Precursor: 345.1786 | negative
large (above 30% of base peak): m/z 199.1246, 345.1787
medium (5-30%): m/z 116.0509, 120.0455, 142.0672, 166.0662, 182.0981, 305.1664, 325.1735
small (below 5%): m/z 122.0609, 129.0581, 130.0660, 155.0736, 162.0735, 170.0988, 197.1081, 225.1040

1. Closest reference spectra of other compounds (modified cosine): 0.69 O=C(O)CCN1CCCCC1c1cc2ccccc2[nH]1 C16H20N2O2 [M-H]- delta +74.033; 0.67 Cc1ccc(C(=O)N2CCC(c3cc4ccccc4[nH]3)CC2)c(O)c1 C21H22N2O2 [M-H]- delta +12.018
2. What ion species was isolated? [M-H]-
3. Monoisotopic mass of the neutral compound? 346.1857
4. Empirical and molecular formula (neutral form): C20H24F2N2O
5. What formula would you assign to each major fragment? 325.1735 C20H22FN2O-; 199.1246 C13H15N2-; 182.0981 C13H12N-; 166.0662 C12H8N-; 142.0672 C7H9FNO-
6. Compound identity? 2-[1-(3,3-difluorocyclohexanecarbonyl)piperidin-2-yl]-1H-indole
7. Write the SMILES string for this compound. O=C(C1CCCC(F)(F)C1)N1CCCCC1c1cc2ccccc2[nH]1
8. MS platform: Bruker timsTOF Pro 2
9. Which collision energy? stepped 20/40/60 eV
10. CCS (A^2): 185.7
